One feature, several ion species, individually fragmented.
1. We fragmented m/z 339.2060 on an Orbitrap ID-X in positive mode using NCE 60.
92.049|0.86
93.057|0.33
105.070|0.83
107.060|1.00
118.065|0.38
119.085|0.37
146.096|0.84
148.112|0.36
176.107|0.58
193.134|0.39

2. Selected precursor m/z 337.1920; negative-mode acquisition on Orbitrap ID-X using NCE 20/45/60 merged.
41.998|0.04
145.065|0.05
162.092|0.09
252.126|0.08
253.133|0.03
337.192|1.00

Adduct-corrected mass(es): 338.1987 from 339.2060 as [M+H]+, 338.1993 from 337.1920 as [M-H]-.
{"formula": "C21H26N2O2", "fragments": "from the [M+H]+ precursor, 176.107 C11H14NO+; 146.096 C10H12N+; 107.060 C6H7N2+; 105.070 C8H9+; 92.049 C6H6N+", "smiles": "C1CC(C(NC(=O)CCc2ccccc2C)c2cccnc2)CCO1"}
